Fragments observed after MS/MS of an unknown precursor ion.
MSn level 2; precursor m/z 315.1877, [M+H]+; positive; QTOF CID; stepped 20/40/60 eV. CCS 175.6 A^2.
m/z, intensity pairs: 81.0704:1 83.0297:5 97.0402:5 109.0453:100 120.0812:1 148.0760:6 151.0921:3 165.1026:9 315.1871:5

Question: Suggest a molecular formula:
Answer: C19H23FN2O
Question: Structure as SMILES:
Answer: CCC(Cc1ccc(F)cc1)NC(=O)C1(C#N)CC12CCCC2
